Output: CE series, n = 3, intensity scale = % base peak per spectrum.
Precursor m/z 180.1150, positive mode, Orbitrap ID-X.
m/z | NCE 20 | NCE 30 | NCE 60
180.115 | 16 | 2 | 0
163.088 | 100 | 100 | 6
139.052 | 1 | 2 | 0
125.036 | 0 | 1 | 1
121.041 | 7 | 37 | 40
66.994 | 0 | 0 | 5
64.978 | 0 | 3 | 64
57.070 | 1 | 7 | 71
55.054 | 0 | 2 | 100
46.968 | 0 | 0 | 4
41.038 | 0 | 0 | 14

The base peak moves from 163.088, C7H16O2P+, at the lowest energy to 55.054, C4H7+, at the highest.
ADDUCT	[M+H]+
FRAGMENTS	163.088 C7H16O2P+; 121.041 C4H10O2P+; 64.978 H2O2P+; 57.070 C4H9+; 55.054 C4H7+; 41.038 C3H5+
FORMULA	C7H18NO2P
CLASS	Organophosphorus compounds
SMILES	CCCCP(=O)(O)CCCN
